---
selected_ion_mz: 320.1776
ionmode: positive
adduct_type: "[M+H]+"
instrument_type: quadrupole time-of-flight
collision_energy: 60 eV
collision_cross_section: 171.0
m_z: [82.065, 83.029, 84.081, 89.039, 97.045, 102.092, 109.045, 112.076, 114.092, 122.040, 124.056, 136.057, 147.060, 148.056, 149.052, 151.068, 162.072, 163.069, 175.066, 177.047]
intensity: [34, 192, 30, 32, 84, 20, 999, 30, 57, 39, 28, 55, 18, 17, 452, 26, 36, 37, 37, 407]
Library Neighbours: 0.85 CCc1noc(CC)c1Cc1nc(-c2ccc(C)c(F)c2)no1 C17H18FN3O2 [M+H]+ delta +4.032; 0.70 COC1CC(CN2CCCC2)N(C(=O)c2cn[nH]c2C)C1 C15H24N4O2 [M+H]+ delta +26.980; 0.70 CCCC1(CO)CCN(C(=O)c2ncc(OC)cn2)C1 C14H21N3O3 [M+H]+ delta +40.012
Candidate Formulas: C19H26ClNO (+0.1 ppm), C12H25F4N3S (-0.7 ppm), C9H24ClF2N7O (+1.4 ppm), C17H22FN3O2 (+2.3 ppm), C15H27FNO3P (-2.9 ppm); 23 CHNOPSFCl formulas within 10 ppm
Formula: C17H22FN3O2
Fragments: 177.047 C9H6FN2O+, 149.052 C8H6FN2+, 109.045 C7H6F+
Groups: tertiary amine; benzene ring; morpholine; aryl fluoride
Smiles: Cc1ccc(-c2noc(CCCN3CCOC(C)C3)n2)cc1F
